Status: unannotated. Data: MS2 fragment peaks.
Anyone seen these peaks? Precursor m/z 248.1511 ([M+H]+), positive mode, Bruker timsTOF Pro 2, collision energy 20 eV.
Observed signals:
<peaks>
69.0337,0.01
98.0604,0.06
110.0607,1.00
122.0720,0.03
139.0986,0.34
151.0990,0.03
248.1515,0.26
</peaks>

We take [M+H]+, so the intact neutral weighs 248.1511 - 1.0073 = 247.1438 Da.
With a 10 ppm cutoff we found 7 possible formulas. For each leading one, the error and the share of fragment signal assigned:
C12H17N5O +2.1 ppm, 100%
C9H18FN5O2 -2.5 ppm, 100%
C10H22N3O2P -4.6 ppm, 98%
C11H22ClN3O -5.3 ppm, 30%
Coverage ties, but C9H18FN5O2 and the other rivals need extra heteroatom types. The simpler C12H17N5O is right (+2.1 ppm; RDBE 7).
Fragments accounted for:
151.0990 C7H11N4+, loss of C5H7NO
139.0986 C6H11N4+, loss of C6H7NO
110.0607 C6H8NO+, loss of C6H10N4
98.0604 C5H8NO+, loss of C7H10N4
Matched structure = N-[(4,5-dimethyl-1,3-oxazol-2-yl)methyl]-5H,6H,7H,8H-[1,2,4]triazolo[1,5-a]pyridin-6-amine, C12H17N5O, Cc1nc(CNC2CCc3ncnn3C2)oc1C
